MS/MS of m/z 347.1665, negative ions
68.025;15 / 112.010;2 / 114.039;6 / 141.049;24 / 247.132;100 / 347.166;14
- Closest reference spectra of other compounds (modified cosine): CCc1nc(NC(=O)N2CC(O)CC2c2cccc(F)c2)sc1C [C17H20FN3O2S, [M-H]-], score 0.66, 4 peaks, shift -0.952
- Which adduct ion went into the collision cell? [M-H]-
- Formula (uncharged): C16H24N6OS
- What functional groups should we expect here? amide; tertiary amine; piperidine; thiazole
- Identify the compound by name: N-(4-ethyl-5-methyl-1,3-thiazol-2-yl)-2-{3-[(1H-1,2,4-triazol-1-yl)methyl]piperidin-1-yl}acetamide
- Can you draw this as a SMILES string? CCc1nc(NC(=O)CN2CCCC(Cn3cncn3)C2)sc1C
- Which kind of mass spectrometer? Bruker timsTOF Pro 2
- Collision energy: 40 eV
- Collision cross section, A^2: 186.2
